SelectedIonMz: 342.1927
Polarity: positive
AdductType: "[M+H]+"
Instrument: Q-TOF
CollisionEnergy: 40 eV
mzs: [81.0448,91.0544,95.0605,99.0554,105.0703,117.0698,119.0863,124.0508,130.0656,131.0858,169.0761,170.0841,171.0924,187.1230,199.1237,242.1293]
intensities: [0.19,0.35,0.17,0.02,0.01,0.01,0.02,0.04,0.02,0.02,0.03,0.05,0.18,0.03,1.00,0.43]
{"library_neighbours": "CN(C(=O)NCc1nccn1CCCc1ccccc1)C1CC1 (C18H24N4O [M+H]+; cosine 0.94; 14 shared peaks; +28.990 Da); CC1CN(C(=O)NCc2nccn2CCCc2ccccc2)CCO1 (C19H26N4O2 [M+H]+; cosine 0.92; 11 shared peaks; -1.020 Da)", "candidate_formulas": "C18H23N5O2 (+0.7 ppm), C16H28N3O3P (-4.1 ppm), C11H28FN7S2 (+6.6 ppm); 32 CHNOPSFCl formulas within 10 ppm", "formula": "C18H23N5O2", "fragments": "242.1293 C14H16N3O+, 199.1237 C13H15N2+, 91.0544 C7H7+", "smiles": "c1ccccc1CCCn1ccnc1CNC(=O)N1CCNC(=O)C1"}
